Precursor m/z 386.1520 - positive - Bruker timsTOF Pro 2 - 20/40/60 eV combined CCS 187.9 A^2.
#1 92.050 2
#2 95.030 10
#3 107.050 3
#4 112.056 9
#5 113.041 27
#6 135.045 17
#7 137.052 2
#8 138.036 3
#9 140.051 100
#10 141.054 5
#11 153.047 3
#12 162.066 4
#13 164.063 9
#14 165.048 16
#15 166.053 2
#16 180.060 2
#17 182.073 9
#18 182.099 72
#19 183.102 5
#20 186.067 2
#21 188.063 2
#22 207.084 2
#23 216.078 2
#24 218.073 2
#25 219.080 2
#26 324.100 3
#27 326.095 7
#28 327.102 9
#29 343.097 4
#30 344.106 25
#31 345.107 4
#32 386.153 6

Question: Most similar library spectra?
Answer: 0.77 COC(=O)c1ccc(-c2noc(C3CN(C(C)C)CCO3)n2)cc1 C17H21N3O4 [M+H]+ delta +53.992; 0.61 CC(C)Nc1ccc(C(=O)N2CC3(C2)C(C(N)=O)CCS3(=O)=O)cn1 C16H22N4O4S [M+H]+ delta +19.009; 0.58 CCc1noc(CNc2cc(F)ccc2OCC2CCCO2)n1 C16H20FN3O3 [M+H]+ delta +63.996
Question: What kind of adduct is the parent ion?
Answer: [M+H]+
Question: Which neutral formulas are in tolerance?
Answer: C13H25F5NO4P (+1.5 ppm), C18H25FNO5P (-1.9 ppm), C20H20FN3O4 (+2.4 ppm), C18H25F2N3S2 (-2.8 ppm), C13H28N3O6PS (+2.8 ppm); 109 CHNOPSFCl formulas within 10 ppm
Question: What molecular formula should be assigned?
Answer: C20H20FN3O4
Question: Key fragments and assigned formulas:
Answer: 182.099 C10H13FNO+; 140.051 C7H7FNO+; 113.041 C6H6FO+
Question: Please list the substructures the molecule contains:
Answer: aniline nitrogen, benzene ring, aryl fluoride
Question: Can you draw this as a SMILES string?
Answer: CC(C)Oc1ccc(F)cc1NCc1noc(C2COc3ccccc3O2)n1
